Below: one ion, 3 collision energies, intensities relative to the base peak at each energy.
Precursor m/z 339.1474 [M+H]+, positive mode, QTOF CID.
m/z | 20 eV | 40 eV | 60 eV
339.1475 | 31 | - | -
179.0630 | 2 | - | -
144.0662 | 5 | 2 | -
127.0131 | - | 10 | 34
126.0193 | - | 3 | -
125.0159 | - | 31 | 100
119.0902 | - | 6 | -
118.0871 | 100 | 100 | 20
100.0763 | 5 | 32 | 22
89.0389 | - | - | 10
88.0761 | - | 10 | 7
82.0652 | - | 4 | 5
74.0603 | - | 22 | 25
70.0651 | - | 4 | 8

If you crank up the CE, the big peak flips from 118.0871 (C5H12NO2+) to 125.0159 (C7H6Cl+).
1. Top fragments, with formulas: 125.0159 C7H6Cl+, 118.0871 C5H12NO2+, 100.0763 C5H10NO+, 88.0761 C4H10NO+, 74.0603 C3H8NO+
2. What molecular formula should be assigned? C17H23ClN2O3
3. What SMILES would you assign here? O=C(NCC1(c2ccc(Cl)cc2)CCC1)N1CCOC(CO)C1
